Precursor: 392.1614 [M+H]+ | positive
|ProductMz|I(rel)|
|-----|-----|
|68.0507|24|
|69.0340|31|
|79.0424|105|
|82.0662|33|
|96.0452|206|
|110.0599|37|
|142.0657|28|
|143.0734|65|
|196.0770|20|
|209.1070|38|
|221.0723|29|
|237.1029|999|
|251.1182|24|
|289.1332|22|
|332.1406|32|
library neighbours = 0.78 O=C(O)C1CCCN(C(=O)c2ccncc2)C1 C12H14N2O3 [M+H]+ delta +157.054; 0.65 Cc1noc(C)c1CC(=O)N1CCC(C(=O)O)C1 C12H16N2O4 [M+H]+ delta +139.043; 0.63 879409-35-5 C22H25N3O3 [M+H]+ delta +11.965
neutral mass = 391.1532
formula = C22H21N3O4
precursor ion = C22H22N3O4+
fragments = 237.1029 C15H13N2O+; 209.1070 C14H13N2+; 143.0734 C10H9N+; 96.0452 C5H6NO+; 79.0424 C5H5N+
smiles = Cc1cc(C=Cc2nc(C)c(CCC(=O)O)c(=O)[nH]2)ccc1Oc1cccnc1
instrument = Bruker timsTOF Pro 2
collision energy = 60 eV
ccs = 210.0
